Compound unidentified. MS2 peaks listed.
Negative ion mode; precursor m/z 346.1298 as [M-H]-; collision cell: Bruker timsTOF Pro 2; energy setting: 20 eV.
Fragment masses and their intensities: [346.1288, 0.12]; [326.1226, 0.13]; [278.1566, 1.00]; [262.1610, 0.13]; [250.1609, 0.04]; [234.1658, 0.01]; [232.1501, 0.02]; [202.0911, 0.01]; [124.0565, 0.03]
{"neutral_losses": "FH (hydrogen fluoride) to 326.1226", "formula": "C16H23F2NO3S", "smiles": "O=S(=O)(Cc1c(F)cccc1F)NCC1(CCO)CCCCC1"}
